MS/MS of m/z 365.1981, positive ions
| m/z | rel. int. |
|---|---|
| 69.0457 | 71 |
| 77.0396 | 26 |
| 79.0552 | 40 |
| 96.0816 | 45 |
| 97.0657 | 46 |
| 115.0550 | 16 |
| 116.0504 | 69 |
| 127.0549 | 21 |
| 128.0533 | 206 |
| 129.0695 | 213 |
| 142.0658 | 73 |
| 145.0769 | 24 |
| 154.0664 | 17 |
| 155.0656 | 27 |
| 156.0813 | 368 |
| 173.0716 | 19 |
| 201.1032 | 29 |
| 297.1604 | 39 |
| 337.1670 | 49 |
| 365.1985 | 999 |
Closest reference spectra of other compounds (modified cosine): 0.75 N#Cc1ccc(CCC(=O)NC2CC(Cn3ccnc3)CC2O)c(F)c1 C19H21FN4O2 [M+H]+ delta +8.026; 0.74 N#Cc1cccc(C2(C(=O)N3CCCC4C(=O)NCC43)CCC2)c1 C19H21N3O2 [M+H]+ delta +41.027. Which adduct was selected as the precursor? [M+H]+. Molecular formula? C21H24N4O2. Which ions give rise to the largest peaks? 337.1670 C19H21N4O2+; 156.0813 C11H10N+; 142.0658 C10H8N+; 129.0695 C10H9+; 116.0504 C8H6N+; 97.0657 C6H9O+; 96.0816 C6H10N+; 69.0457 C3H5N2+. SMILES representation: C1CCC1(C(=O)NC1CC(Cn2ccnc2)CC1O)c1cccc(C#N)c1. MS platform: Bruker timsTOF Pro 2. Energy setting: 20/40/60 eV combined. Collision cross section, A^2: 186.2.
